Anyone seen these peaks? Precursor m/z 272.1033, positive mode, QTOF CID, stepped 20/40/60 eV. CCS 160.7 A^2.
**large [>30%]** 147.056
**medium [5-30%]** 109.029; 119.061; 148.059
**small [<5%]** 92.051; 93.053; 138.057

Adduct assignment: [M+H]+. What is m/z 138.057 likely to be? C7H8NO2+. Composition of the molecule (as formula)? C14H13N3O3. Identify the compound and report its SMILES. Cc1ccoc1C(=O)NCc1ccc2[nH]c(=O)[nH]c2c1.
